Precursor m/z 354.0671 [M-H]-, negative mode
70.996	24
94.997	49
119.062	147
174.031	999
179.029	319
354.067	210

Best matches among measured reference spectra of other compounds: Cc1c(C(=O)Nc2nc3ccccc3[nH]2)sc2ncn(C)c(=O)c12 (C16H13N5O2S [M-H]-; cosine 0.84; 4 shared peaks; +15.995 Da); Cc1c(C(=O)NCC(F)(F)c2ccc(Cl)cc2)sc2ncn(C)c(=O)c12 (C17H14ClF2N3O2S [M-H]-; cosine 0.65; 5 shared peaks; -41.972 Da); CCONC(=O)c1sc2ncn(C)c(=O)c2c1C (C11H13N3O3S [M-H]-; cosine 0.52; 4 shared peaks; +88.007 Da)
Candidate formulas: C16H10F5N3O (-0.1 ppm), C16H13N5O3S (+1.3 ppm), C15H15ClFN3O4 (+2.4 ppm), C17H14N3O4P (+6.2 ppm), C9H15F5N3O4P (+6.6 ppm); 115 CHNOPSFCl formulas within 10 ppm
Q: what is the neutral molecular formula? C16H13N5O3S
Suggested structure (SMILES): Cc1c(C(=O)Nc2ccc3[nH]c(=O)[nH]c3c2)sc2ncn(C)c(=O)c12
Instrument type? Bruker timsTOF Pro 2
Which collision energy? stepped 20/40/60 eV
Collision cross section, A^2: 186.5
